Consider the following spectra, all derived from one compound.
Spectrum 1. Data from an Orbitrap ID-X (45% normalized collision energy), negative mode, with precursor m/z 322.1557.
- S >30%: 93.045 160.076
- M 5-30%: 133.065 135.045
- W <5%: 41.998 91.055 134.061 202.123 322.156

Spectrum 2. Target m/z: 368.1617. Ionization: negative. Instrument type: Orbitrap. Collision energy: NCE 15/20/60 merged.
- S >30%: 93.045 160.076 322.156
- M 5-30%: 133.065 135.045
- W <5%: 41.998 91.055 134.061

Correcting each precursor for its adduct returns 323.1630 from 322.1557 as [M-H]-; 323.1635 from 368.1617 as [M+HCOO]-.
- Write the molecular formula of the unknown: C19H21N3O2
- What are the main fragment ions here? from the [M+HCOO]- precursor, 322.156 C19H20N3O2-; 160.076 C10H10NO-; 133.065 C9H9O-; 93.045 C5H5N2-
- What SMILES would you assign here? n1ccc(NC(=O)C2CCCN(C(=O)c3ccc(C)cc3)C2)cc1
